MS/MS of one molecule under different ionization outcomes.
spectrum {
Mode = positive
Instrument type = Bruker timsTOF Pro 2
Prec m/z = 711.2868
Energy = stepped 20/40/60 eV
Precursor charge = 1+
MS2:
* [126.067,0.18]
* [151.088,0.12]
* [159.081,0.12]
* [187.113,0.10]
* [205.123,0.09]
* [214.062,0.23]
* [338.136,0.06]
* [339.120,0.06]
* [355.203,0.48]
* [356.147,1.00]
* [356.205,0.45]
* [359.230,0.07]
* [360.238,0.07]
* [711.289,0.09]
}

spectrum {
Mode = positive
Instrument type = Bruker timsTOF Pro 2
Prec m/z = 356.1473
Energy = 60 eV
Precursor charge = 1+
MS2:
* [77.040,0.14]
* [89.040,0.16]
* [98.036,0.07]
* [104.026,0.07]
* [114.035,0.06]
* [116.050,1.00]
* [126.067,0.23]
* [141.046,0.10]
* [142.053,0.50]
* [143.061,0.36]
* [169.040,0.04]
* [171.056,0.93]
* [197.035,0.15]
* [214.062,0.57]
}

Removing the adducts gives 355.1398 from 711.2868 as [2M+H]+; 355.1400 from 356.1473 as [M+H]+.
Formula: C16H17N7O3
Fragments: from the [2M+H]+ precursor, 356.147 C16H18N7O3+, 339.120 C16H15N6O3+, 338.136 C16H16N7O2+, 214.062 C11H8N3O2+, 126.067 C5H8N3O+
Smiles: NC(=O)c1cc(C(=O)NCCCc2nc(=O)[nH][nH]2)nn1-c1ccccc1
